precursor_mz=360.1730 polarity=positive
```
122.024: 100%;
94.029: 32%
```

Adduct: [M+H]+
Formula: C19H22FN3O3
Smiles: CC(C)COc1ccc(C(=O)N(C)CC(=O)Nc2ccc(F)cc2)cn1
Instrument: Bruker timsTOF Pro 2
Collision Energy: 60 eV
Ccs: 197.8
